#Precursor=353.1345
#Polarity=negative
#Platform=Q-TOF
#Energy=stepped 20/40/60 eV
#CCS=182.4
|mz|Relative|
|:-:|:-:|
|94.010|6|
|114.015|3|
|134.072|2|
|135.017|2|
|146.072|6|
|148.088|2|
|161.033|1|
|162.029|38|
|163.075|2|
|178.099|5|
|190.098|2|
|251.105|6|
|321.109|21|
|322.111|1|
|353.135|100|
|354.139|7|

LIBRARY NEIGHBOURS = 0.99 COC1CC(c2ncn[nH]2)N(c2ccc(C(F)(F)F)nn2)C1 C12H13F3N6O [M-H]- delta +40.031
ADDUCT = [M-H]-
FORMULA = C15H17F3N6O
FRAGMENTS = 321.109 C14H12F3N6-, 178.099 C9H12N3O-, 162.029 C5H3F3N3-, 146.072 C8H8N3-
NEUTRAL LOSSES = CH4O (methanol) to 321.109
SMILES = COC1CC(c2nc(C3CC3)n[nH]2)N(c2ccc(C(F)(F)F)nn2)C1
